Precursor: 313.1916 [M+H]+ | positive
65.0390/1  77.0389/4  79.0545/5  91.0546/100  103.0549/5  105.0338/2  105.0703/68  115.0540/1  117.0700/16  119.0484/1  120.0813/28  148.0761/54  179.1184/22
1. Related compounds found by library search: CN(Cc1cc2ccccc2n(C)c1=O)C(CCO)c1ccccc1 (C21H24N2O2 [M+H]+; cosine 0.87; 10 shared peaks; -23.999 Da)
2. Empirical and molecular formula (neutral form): C19H24N2O2
3. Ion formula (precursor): C19H25N2O2+
4. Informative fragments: 105.0338 = benzoyl, 91.0546 = benzyl/tropylium, 77.0389 = phenyl
5. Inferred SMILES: CNC(=O)c1ccc(CN(C)C(CCO)c2ccccc2)cc1
6. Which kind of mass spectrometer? Bruker timsTOF Pro 2
7. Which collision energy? 40 eV
8. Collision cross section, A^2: 181.2
